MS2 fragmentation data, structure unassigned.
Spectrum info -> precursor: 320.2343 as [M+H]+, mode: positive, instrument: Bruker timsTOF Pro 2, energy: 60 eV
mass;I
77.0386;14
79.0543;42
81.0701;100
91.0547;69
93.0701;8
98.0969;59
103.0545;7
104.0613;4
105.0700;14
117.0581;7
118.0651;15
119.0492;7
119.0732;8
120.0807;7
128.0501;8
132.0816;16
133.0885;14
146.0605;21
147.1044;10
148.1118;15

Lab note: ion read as [M+H]+, so M = 320.2343 - 1.0073 = 319.2270 Da.
How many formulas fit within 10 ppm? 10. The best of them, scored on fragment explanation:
C18H29N3O2 +3.3 ppm, 98%
C13H27F2N7 -8.1 ppm, 57%
C23H29N -9.3 ppm, 94%
Assigning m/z 146.0605 as C9H8NO+ works for C18H29N3O2; the same peak has no subformula in C23H29N.
C18H29N3O2 was retained as the molecular formula: +3.3 ppm, RDBE 6, best fragment agreement.
Identify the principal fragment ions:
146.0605 C9H8NO+, loss of C9H22N2O
132.0816 C9H10N+, loss of C9H20N2O2
118.0651 C8H8N+, loss of C10H22N2O2
98.0969 C6H12N+, loss of C12H18N2O2
91.0547 C7H7+, loss of C11H23N3O2; benzyl/tropylium
81.0701 C6H9+, loss of C12H21N3O2
79.0543 C6H7+, loss of C12H23N3O2
We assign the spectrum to 1-({4-[(dimethylamino)methyl]phenyl}methyl)-3-(2-methoxycyclohexyl)urea, formula C18H29N3O2, SMILES COC1CCCCC1NC(=O)NCc1ccc(CN(C)C)cc1.
